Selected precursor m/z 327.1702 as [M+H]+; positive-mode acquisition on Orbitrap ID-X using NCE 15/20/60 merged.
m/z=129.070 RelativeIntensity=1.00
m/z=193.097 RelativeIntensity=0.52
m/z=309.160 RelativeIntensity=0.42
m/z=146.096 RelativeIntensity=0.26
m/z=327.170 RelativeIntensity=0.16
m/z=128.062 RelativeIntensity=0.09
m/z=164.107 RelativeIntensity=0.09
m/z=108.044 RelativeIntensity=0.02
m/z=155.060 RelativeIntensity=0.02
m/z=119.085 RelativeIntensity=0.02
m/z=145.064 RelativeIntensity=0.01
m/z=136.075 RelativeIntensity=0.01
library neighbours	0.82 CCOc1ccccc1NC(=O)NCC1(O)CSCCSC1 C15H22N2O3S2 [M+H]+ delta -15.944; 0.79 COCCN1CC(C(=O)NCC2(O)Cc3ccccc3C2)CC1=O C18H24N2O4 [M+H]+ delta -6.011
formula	C19H22N2O3
smiles	CCOc1ccc(NC(=O)NCC2(O)Cc3ccccc3C2)cc1
